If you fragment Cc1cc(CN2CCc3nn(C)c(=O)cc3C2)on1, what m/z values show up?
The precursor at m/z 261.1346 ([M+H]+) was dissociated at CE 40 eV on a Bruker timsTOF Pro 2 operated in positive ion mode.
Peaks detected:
[178.098:100] C9H12N3O+
[121.077:16] C7H9N2+
[164.083:12] C8H10N3O+
[165.091:10]
[150.070:9]
[123.092:9] C7H11N2+
[163.075:8]
[149.072:8] C8H9N2O+
[137.072:7] C7H9N2O+
[94.066:5]
[96.045:4] C5H6NO+
[135.068:4]
[150.103:4] C8H12N3+
[134.061:4] C8H8NO+
[107.074:3]
[119.061:3] C7H7N2+
[80.051:3] C5H6N+
[151.088:3] C8H11N2O+
[109.077:3] C6H9N2+
